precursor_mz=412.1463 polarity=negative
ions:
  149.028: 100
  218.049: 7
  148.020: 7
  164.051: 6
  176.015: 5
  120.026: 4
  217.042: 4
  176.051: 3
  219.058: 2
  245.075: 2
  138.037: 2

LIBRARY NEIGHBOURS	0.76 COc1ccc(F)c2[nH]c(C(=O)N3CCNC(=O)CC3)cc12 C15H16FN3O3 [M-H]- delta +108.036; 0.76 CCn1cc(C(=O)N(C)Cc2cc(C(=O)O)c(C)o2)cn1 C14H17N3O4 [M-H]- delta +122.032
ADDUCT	[M-H]-
NEUTRAL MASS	413.1551
CANDIDATE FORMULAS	C25H20FN3O2 (-0.9 ppm), C14H29Cl2N7OS (+1.1 ppm), C14H22F3N5O6 (+3.3 ppm), C22H21F2N3O3 (-3.7 ppm), C15H29F5NO2PS (-9.9 ppm); 140 CHNOPSFCl formulas within 10 ppm
FORMULA	C22H21F2N3O3
PRECURSOR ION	C22H20F2N3O3-
SMILES	COc1ccc(F)c2[nH]c(C(=O)N3CCCN(C(=O)c4cccc(F)c4)CC3)cc12
INSTRUMENT	Bruker timsTOF Pro 2
COLLISION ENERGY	60 eV
CCS	191.5
